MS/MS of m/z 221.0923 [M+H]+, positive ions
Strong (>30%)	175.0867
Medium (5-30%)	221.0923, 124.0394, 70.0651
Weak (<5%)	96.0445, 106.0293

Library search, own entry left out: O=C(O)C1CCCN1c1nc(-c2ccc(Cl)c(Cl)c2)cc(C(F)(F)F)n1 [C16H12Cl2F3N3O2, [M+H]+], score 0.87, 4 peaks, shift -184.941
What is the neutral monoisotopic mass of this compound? 220.0848
Predicted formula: C11H12N2O3
Suggested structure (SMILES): O=C(O)C1CCCN1C(=O)c1ccccn1
Instrument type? Orbitrap ID-X
Collision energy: NCE 20%
